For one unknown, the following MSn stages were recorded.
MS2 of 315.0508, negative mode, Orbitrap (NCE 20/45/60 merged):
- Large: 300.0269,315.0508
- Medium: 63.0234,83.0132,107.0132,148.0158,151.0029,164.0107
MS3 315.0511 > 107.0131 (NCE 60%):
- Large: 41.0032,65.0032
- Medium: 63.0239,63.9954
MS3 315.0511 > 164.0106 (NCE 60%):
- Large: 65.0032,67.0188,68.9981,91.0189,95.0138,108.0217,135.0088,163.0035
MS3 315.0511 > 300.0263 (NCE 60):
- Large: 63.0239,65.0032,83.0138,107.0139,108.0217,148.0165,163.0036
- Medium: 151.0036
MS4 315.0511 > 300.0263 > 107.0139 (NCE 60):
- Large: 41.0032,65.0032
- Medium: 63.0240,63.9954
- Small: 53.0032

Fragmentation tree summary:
C16H11O7- -(C10H8O5)-> C6H3O2-
C16H11O7- -(C8H7O3)-> C8H4O4-
C16H11O7- -(CH3)-> C15H8O7- -(C9H5O5)-> C6H3O2-
1. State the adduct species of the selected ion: [M-H]-
2. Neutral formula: C16H12O7
3. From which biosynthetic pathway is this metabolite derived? Shikimates and Phenylpropanoids; Flavonoids; Flavonols
4. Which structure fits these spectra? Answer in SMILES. COc1ccc(-c2oc3cc(O)cc(O)c3c(=O)c2O)cc1O
5. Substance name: Tamarixetin
6. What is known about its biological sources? Ginkgo biloba, Chromolaena odorata and others
